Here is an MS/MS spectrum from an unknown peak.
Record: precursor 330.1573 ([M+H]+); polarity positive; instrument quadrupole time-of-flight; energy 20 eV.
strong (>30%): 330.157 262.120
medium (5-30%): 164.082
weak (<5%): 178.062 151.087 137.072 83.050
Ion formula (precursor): C16H20N5O3+
Major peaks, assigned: 262.120 C13H16N3O3+, 178.062 C8H8N3O2+, 164.082 C8H10N3O+
Single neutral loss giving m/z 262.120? C3H4N2
Which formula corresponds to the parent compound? C16H19N5O3
Canonical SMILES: CCc1noc(C)c1-c1noc(C2OCCC2Cn2ccnc2)n1
Common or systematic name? 3-(3-ethyl-5-methyl-1,2-oxazol-4-yl)-5-[(2S,3S)-3-[(1H-imidazol-1-yl)methyl]oxolan-2-yl]-1,2,4-oxadiazole
